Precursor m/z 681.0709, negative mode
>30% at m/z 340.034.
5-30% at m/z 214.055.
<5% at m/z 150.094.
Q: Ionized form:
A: [2M-H]-
Q: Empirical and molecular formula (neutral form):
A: C14H15NO5S2
Q: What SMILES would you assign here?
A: C(C(C)O)N(c1ccccc1)S(=O)(=O)c1cc(C(=O)O)cs1
Q: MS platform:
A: Bruker timsTOF Pro 2
Q: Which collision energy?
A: 20 eV
Q: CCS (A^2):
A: 238.1
